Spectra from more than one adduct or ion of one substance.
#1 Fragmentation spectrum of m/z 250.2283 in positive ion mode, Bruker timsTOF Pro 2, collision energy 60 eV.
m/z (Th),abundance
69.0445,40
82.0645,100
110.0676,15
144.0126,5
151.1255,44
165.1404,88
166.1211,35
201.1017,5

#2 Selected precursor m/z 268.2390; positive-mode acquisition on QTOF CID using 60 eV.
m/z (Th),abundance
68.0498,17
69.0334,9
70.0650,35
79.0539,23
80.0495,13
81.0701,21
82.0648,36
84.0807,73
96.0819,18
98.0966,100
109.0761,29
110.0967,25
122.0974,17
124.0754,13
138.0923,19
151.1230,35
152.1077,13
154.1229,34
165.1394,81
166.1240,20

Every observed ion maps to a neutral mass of 267.2316 from 250.2283 as [M+H-H2O]+, 267.2317 from 268.2390 as [M+H]+.
Q: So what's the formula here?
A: C15H29N3O
Q: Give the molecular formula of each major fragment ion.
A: from the [M+H-H2O]+ precursor, 165.1404 C10H17N2+; 82.0645 C5H8N+; 69.0445 C3H5N2+
Q: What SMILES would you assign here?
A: CC(C)CN1CCC(C(=O)NCC2CCCCN2)C1
